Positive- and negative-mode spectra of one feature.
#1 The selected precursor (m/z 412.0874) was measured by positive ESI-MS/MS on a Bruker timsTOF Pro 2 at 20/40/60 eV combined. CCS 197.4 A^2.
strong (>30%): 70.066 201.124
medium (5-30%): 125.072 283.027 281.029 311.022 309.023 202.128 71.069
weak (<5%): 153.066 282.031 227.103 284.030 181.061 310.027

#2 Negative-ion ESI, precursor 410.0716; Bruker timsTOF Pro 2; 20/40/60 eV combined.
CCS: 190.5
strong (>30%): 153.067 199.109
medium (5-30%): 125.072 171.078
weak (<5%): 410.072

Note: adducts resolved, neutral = 411.0801 from 412.0874 as [M+H]+, 411.0789 from 410.0716 as [M-H]-.
{"formula": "C17H22BrN3O4", "fragments": "from the [M-H]- precursor, 199.109 C9H15N2O3-; 171.078 C7H11N2O3-; 153.067 C7H9N2O2-; 125.072 C6H9N2O-", "smiles": "C(=O)(NCc1cccc(Br)c1)N1CCCC1C(=O)NCC(=O)OCC"}
